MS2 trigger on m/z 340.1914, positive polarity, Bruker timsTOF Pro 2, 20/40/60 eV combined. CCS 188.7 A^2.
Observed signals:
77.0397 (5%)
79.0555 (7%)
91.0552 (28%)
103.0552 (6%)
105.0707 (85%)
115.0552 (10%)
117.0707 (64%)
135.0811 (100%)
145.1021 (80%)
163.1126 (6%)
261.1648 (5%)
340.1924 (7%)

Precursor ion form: [M+H]+
What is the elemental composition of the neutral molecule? C21H25NO3
Deduced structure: O=C(NCc1ccc(CCO)cc1)C1CCCOC1c1ccccc1
